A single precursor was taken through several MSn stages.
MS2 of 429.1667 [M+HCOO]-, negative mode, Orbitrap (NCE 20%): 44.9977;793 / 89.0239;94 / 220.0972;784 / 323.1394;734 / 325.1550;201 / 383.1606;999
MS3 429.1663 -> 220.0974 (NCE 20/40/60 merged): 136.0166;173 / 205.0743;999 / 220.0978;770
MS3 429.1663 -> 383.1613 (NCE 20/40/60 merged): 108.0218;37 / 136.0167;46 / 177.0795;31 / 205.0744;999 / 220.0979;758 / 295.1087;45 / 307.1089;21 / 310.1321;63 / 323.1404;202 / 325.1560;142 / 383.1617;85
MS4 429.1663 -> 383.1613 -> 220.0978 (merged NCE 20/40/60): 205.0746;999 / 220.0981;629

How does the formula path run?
C22H25N2O7- -(C10H11NO4)-> C12H14NO3-
C22H25N2O7- -(CH2O2)-> C21H23N2O5- -(C9H9NO2)-> C12H14NO3-
FORMULA: C21H24N2O5
SMILES: COc1ccc(NC(=O)COc2ccc(C(=O)N3CCCC3)cc2OC)cc1
